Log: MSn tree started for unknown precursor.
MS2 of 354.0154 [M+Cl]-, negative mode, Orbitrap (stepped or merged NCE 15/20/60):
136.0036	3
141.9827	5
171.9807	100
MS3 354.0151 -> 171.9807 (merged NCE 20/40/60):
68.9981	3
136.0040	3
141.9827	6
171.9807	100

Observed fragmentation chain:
C12H14Cl2NO7- -(C6H11ClO4)-> C6H3ClNO3-
FORMULA	C12H14ClNO7
SMILES	CC1OC(Oc2ccc([N+](=O)[O-])cc2Cl)C(O)C(O)C1O
